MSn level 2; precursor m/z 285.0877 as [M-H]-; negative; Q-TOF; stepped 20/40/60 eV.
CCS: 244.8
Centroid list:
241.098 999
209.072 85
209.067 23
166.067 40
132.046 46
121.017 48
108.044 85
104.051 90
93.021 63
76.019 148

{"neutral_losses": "CO2 (carbon dioxide) to 241.098", "formula": "C15H14N2O4", "smiles": "COc1ccc(C(=O)NC(C(=O)O)c2ccccc2)cn1", "name": "2-[(6-methoxypyridin-3-yl)formamido]-2-phenylacetic acid"}
